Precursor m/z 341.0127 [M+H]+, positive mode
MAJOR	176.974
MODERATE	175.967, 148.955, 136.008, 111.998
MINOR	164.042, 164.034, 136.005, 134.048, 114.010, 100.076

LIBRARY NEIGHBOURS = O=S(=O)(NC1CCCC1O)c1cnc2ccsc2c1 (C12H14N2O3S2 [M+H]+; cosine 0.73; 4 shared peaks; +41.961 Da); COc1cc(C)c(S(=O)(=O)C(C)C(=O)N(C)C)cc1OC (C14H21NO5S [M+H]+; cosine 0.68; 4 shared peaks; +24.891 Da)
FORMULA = C11H14Cl2N2O4S
SMILES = O=S(=O)(Nc1cc(O)c(Cl)cc1Cl)N1CCCOCC1
INSTRUMENT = Bruker timsTOF Pro 2
COLLISION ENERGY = 40 eV
CCS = 166.9
